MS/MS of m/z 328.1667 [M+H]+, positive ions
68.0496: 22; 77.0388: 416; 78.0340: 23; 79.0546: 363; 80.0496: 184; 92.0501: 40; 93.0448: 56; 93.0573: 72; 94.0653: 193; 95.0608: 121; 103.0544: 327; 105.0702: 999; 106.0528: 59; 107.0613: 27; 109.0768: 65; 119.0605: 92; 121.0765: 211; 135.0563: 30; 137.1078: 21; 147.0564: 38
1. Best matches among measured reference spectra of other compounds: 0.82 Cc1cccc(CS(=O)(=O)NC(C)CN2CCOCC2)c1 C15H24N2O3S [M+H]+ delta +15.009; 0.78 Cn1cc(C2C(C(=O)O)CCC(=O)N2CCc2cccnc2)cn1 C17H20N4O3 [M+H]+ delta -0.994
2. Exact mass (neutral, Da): 327.1583
3. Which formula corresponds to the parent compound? C18H21N3O3
4. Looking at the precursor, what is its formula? C18H22N3O3+
5. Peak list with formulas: 105.0702 C8H9+, 79.0546 C6H7+, 77.0388 C6H5+
6. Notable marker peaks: 77.0388 = phenyl
7. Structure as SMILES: Cn1cc(C2C(C(=O)O)CCC(=O)N2CCc2ccccc2)cn1
8. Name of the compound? 2-(1-methyl-1H-pyrazol-4-yl)-6-oxo-1-(2-phenylethyl)piperidine-3-carboxylic acid
9. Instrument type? Bruker timsTOF Pro 2
10. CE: 60 eV
11. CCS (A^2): 173.8
